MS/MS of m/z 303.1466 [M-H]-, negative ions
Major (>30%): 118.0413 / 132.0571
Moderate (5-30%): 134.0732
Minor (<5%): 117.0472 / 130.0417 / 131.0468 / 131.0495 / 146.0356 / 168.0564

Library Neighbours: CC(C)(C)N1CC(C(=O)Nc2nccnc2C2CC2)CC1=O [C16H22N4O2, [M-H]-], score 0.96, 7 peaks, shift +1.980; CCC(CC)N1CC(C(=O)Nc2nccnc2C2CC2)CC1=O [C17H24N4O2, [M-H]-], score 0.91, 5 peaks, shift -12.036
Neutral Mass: 304.1535
Candidate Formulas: C15H20N4O3 (+1.1 ppm), C12H24ClF3N2O (+3.1 ppm), C15H20F4N2 (-7.8 ppm), C15H25FO3S (+10.0 ppm); 22 CHNOPSFCl formulas within 10 ppm
Formula: C15H20N4O3
Groups: amide, lactam, methoxy
Smiles: COCCN1CC(C(=O)Nc2nccnc2C2CC2)CC1=O
Name: N-(3-cyclopropylpyrazin-2-yl)-1-(2-methoxyethyl)-5-oxopyrrolidine-3-carboxamide
Instrument: Bruker timsTOF Pro 2
Collision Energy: 60 eV
Ccs: 176.9
